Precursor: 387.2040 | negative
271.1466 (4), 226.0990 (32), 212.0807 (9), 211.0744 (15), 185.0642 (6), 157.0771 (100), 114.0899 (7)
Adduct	[M+HCOO]-
Formula	C19H26N4O2
Name	4-(hydroxymethyl)-N-{1-[4-(2-methyl-1H-imidazol-1-yl)phenyl]ethyl}piperidine-1-carboxamide
Smiles	Cc1nccn1-c1ccc(C(C)NC(=O)N2CCC(CO)CC2)cc1
Instrument	Bruker timsTOF Pro 2
Collision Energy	40 eV
Ccs	207.5
